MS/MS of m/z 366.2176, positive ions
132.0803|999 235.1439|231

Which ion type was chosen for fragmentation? [M+H]+. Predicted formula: C22H27N3O2. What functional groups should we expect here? amide, pyridine. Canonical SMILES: CC(C)CN(C(=O)c1cc(C2CC2)[nH]c(=O)c1)C1CCCc2cccnc21. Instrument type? Orbitrap ID-X. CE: 30% (normalized).
